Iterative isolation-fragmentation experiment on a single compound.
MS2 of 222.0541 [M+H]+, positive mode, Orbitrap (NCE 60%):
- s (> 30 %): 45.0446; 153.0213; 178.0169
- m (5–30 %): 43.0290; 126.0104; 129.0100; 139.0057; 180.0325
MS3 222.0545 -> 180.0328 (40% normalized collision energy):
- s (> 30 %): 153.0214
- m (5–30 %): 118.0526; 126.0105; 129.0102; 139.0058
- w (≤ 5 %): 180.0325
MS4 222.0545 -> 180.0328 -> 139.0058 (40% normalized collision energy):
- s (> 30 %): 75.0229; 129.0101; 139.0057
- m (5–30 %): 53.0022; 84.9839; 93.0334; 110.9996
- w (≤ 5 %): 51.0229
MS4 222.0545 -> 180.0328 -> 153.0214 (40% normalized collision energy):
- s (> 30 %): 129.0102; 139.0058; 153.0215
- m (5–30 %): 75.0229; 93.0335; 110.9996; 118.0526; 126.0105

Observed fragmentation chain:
C9H9ClN5+ -(CH2N2)-> C8H7ClN3+ -(C2H3N)-> C6H4ClN2+
C9H9ClN5+ -(CH2N2)-> C8H7ClN3+ -(CHN)-> C7H6ClN2+
Formula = C9H8ClN5
Class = Aminotriazines
Name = Chlorazanil
Smiles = Nc1ncnc(Nc2ccc(Cl)cc2)n1
